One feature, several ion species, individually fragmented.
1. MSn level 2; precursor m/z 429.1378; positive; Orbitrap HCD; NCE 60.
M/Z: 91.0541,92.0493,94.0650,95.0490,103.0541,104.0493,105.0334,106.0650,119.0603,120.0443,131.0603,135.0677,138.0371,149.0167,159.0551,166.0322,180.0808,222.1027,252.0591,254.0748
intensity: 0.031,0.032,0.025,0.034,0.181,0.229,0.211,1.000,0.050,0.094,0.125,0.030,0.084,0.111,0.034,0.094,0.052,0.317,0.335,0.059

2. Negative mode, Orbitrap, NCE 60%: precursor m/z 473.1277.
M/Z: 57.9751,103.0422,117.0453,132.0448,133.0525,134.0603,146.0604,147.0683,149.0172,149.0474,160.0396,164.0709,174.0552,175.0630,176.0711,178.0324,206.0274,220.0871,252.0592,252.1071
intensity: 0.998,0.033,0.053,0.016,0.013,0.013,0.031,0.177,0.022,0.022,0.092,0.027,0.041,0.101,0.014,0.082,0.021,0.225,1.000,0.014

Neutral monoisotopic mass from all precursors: 428.1305 from 429.1378 as [M+H]+, 428.1295 from 473.1277 as [M+HCOO]-.
formula	C24H20N4O2S
fragments	from the [M+HCOO]- precursor, 252.0592 C14H10N3S-; 220.0871 C14H10N3-; 178.0324 C9H8NOS-; 146.0604 C9H8NO-; 103.0422 C7H5N-
smiles	CC(=O)Nc1ccc(C(=O)CSc2nnc(-c3ccccc3)n2-c2ccccc2)cc1
